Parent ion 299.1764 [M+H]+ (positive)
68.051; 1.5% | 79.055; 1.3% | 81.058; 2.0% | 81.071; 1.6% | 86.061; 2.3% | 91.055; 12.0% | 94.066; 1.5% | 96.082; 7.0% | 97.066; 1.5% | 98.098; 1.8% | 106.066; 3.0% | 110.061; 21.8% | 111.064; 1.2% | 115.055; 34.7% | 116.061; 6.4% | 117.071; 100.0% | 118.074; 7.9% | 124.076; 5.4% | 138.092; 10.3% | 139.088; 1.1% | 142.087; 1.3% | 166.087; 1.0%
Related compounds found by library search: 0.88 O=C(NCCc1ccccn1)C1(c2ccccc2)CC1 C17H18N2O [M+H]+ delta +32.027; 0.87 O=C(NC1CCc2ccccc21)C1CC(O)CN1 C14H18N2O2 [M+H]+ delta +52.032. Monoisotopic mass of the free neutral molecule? 298.1681. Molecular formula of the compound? C18H22N2O2. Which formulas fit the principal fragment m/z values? 117.071 C9H9+, 115.055 C9H7+, 110.061 C6H8NO+. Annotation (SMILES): Cc1noc(C)c1CC(C)C(=O)NC1Cc2ccccc2C1. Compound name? N-(2,3-dihydro-1H-inden-2-yl)-3-(3,5-dimethyl-1,2-oxazol-4-yl)-2-methylpropanamide. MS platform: Bruker timsTOF Pro 2. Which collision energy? 40 eV.
